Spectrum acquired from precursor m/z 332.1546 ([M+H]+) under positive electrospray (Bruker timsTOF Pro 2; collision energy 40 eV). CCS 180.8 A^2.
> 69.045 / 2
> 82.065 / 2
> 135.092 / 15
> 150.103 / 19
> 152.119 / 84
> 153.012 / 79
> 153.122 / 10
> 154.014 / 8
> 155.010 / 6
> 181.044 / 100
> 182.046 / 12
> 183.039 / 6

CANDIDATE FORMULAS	C16H21N5OS (+1.9 ppm), C11H27FN3O3PS (-6.5 ppm), C18H19F2N3O (-6.9 ppm), C9H26N5O4PS (+9.1 ppm); 42 CHNOPSFCl formulas within 10 ppm
FORMULA	C16H21N5OS
PRECURSOR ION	C16H22N5OS+
SMILES	O=C(Nc1nc(C2CCC2)cs1)N1CCC(c2ncc[nH]2)CC1
